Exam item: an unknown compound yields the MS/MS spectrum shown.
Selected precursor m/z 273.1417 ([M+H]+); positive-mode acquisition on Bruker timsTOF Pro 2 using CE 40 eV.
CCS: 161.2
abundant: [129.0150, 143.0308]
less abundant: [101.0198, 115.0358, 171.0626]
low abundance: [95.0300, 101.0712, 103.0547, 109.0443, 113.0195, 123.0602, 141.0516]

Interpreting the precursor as [M+H]+ gives M = 273.1417 - 1.0073, i.e. 272.1344 Da.
Elemental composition C13H18F2N2O2 (+2.9 ppm, RDBE 5), picked from 18 formulas within 10 ppm.
Consistent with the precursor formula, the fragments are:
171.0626 C9H9F2O+, loss of C4H10N2O
143.0308 C7H5F2O+, loss of C6H14N2O
129.0150 C6H3F2O+, loss of C7H16N2O
115.0358 C6H5F2+, loss of C7H14N2O2
101.0712 C4H9N2O+, loss of C9H10F2O
101.0198 C5H3F2+, loss of C8H16N2O2
Rough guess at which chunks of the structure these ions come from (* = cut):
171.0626 *C(C)COc1ccc(F)cc1F
143.0308 *COc1ccc(F)cc1F
129.0150 *Oc1ccc(F)cc1F
115.0358 *c1ccc(F)cc1F
The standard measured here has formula C13H18F2N2O2 and structure c1cc(OCC(C)NC(=O)NC(C)C)c(F)cc1F.
